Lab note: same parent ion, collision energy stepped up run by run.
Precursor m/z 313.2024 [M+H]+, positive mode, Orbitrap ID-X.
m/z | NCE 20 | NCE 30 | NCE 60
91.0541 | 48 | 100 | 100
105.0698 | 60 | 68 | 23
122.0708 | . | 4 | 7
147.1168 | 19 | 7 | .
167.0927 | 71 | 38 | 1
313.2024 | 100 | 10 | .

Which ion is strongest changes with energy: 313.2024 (C18H25N4O+) at the low end, 91.0541 (C7H7+) at the high end.
1. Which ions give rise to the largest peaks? 167.0927 C7H11N4O+, 147.1168 C11H15+, 105.0698 C8H9+, 91.0541 C7H7+
2. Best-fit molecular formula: C18H24N4O
3. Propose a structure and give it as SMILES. C1Cn2ncnc2CC1C(=O)NC(CC(C)C)c1ccccc1
